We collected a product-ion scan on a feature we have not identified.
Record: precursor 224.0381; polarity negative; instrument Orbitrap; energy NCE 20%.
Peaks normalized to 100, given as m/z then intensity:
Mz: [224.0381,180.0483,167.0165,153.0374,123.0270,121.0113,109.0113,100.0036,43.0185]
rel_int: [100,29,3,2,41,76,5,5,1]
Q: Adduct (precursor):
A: [M-H]-
Q: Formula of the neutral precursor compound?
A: C10H11NO3S
Q: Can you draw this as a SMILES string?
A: O=C(O)CNC(=O)c1cc2c(s1)CCC2
